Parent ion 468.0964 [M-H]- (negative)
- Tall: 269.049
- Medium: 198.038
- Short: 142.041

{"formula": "C25H19N5OS2", "fragments": "269.049 C13H9N4OS-; 198.038 C12H8NS-", "smiles": "CCC(Sc1nnc2c(n1)[nH]c1ccccc12)C(=O)N1c2ccccc2Sc2ccccc21", "name": "inauhzin", "instrument": "Orbitrap ID-X", "collision_energy": "NCE 20"}
